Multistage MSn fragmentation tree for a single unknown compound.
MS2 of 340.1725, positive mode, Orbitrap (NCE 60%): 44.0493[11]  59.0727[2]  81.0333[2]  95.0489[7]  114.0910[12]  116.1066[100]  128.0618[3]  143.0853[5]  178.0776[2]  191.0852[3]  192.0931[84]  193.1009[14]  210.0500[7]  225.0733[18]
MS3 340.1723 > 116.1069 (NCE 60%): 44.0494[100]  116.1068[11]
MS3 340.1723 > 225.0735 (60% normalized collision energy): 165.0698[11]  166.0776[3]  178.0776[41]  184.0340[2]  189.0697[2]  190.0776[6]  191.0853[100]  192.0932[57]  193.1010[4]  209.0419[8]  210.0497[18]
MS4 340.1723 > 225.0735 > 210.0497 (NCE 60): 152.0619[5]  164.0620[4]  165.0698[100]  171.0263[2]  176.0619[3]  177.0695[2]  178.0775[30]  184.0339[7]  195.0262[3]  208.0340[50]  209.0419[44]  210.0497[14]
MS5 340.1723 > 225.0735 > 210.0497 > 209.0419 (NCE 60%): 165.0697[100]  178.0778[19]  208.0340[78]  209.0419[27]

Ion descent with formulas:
C21H26NOS+ -(C15H12S)-> C6H14NO+
C21H26NOS+ -(C6H13NO)-> C15H13S+ -(CH3)-> C14H10S+ -(H)-> C14H9S+
Q: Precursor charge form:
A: [M+H]+
Q: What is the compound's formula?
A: C21H25NOS
Q: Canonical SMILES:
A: Cc1ccc2c(c1)C(OC1CCN(C)CC1)c1ccccc1CS2
